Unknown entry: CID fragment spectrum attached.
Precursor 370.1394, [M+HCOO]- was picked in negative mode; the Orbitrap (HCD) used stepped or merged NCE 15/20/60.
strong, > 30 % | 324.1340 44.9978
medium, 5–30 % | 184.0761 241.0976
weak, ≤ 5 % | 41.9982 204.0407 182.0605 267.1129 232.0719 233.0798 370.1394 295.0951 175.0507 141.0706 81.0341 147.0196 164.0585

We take [M+HCOO]-, so the intact neutral weighs 370.1394 - 44.9982 = 325.1412 Da.
Tolerance 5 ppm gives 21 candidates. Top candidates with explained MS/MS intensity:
C12H20N7O2P -1.3 ppm, 100%
C16H21F2N3S -3.8 ppm, 99%
C18H19N3O3 -4.4 ppm, 100%
C9H21FN7O3P -4.8 ppm, 97%
Tie-break: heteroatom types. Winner C18H19N3O3 (-4.4 ppm, RDBE 11); runner-up C12H20N7O2P needs more element kinds.
Annotated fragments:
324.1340 C18H18N3O3-, loss of formic acid from the adduct (CH2O2)
241.0976 C14H13N2O2-, loss of C5H7NO3
204.0407 C9H6N3O3-, loss of C10H14O2
184.0761 C12H10NO-, loss of C7H10N2O4
41.9982 CNO-, loss of C18H20N2O4; cyanate
Conclusion: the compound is CNC(=O)c1cc(C(=O)NC2CC2)cn(Cc2ccccc2)c1=O, formula C18H19N3O3.
